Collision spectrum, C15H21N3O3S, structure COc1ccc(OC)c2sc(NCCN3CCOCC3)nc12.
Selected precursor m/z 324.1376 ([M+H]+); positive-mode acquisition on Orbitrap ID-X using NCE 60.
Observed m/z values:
42.034 68 C2H4N+
70.065 284 C4H8N+
84.080 110 C5H10N+
86.096 34 C5H12N+
114.091 1000 C6H12NO+
207.022 803 C9H7N2O2S+
222.046 233 C10H10N2O2S+
237.069 150 C11H13N2O2S+
